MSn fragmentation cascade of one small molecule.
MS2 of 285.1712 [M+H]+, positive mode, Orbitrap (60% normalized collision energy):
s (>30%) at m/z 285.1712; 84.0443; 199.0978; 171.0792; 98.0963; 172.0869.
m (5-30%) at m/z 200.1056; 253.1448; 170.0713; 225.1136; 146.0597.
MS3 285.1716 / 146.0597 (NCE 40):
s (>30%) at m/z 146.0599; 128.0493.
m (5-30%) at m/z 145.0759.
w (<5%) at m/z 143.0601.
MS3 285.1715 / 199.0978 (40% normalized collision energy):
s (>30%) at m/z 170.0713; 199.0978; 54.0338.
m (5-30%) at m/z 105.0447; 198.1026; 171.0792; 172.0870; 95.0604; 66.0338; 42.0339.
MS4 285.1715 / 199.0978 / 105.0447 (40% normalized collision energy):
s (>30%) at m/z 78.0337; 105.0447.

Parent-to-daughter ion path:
C16H21N4O+, minus C5H10O gives C11H11N4+, minus C5H6N2 gives C6H5N2+
1. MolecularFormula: C16H20N4O
2. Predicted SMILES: Cc1cc(N2CCC(CO)CC2)nc(-c2cccnc2)n1
